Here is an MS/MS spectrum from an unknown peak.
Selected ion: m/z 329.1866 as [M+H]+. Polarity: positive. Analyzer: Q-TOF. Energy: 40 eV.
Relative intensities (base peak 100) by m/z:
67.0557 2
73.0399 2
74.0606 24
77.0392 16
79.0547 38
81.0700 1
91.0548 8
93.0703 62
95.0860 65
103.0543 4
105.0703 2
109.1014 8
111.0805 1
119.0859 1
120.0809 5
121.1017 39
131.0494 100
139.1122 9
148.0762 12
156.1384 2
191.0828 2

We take [M+H]+, so the intact neutral weighs 329.1866 - 1.0073 = 328.1793 Da.
For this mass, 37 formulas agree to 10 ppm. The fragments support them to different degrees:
C12H24N8OS -0.2 ppm, 100%
C19H24N2O3 +1.9 ppm, 100%
C13H25N6O2P +5.1 ppm, 100%
Fragment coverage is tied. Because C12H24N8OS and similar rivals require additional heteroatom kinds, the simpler C19H24N2O3 is chosen (+1.9 ppm; RDBE 9).
Explaining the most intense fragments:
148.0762 C9H10NO+, loss of C10H15NO2
139.1122 C9H15O+, loss of C10H10N2O2
131.0494 C9H7O+, loss of C10H18N2O2
121.1017 C9H13+, loss of C10H12N2O3
95.0860 C7H11+, loss of C12H14N2O3
93.0703 C7H9+, loss of C12H16N2O3
79.0547 C6H7+, loss of C13H18N2O3
77.0392 C6H5+, loss of C13H20N2O3; phenyl
74.0606 C3H8NO+, loss of C16H17NO2
The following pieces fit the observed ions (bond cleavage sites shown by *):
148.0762 *NCc1coc2ccccc12
139.1122 *C1CCOC2(CCCC2)C1
131.0494 *Cc1coc2ccccc12
79.0547 *CC1(*)CCCC1
Verdict: O=C(NCc1coc2ccccc12)NC1CCOC2(CCCC2)C1 (formula C19H24N2O3).
